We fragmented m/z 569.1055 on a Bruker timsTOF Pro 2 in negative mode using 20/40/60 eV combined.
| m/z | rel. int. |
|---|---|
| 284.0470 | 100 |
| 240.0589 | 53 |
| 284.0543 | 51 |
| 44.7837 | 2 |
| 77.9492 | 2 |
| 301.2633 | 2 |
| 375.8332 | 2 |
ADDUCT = [2M-H]-
NEUTRAL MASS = 285.0568
FORMULA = C13H13ClFNO3
